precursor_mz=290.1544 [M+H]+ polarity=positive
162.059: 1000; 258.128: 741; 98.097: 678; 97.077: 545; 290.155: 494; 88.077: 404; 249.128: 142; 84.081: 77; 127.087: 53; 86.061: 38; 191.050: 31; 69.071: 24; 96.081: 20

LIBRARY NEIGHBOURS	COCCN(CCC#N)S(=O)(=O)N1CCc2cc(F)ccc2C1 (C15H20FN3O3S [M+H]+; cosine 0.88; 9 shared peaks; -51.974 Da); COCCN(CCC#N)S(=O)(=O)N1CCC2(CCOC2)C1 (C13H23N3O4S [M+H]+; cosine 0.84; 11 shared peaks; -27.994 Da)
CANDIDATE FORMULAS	C7H18F3N7O2 (-1.0 ppm), C9H22ClF2N5O (-3.4 ppm), C12H23N3O3S (+3.8 ppm), C12H23F4NS (-5.6 ppm), C13H24NO4P (+9.8 ppm); 19 CHNOPSFCl formulas within 10 ppm
FORMULA	C12H23N3O3S
FRAGMENTS	258.128 C11H20N3O2S+; 162.059 C6H12NO2S+; 98.097 C6H12N+; 97.077 C5H9N2+; 88.077 C4H10NO+
SMILES	COCCN(CCC#N)S(=O)(=O)N1CCCC(C)C1
INSTRUMENT	Bruker timsTOF Pro 2
COLLISION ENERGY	20/40/60 eV combined
CCS	157.5
